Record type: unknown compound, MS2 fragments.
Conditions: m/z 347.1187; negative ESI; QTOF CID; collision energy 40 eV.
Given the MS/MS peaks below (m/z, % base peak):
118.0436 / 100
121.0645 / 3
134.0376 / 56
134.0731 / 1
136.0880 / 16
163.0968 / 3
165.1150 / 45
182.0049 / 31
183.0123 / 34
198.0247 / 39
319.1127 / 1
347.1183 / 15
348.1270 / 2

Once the [M-H]- adduct is accounted for, M = 347.1187 + 1.0073 = 348.1260 Da.
Mass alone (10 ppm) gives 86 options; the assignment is C16H20N4O3S, error +1.0 ppm, RDBE 9.
Going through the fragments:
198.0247 C8H8NO3S-, loss of C8H11N3
183.0123 C8H7O3S-, loss of C8H12N4
182.0049 C6H4N3O2S-, loss of C10H15NO
165.1150 C8H13N4-, loss of C8H6O3S
136.0880 C7H10N3-, loss of C9H9NO3S
With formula C16H20N4O3S, the structure that explains the spectrum is Cc1nc(C2CCN(S(=O)(=O)c3ccc4c(c3)CCO4)CC2)n[nH]1.
